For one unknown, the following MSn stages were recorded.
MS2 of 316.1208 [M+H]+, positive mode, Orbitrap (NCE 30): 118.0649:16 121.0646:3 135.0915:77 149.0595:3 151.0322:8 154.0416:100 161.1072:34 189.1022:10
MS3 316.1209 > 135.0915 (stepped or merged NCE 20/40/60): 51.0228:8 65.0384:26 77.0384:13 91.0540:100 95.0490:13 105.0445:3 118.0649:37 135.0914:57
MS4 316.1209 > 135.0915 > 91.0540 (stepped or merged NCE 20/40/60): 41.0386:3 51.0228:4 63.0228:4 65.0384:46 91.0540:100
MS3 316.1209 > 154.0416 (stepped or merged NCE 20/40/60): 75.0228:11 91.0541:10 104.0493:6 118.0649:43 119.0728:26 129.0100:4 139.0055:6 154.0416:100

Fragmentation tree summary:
C17H19ClN3O+ -(C9H8ClNO)-> C8H11N2+ -(CH4N2)-> C7H7+
C17H19ClN3O+ -(C9H10N2O)-> C8H9ClN+
1. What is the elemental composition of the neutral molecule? C17H18ClN3O
2. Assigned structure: O=C(NN=C(C)c1ccccc1)C(C)Nc1cccc(Cl)c1
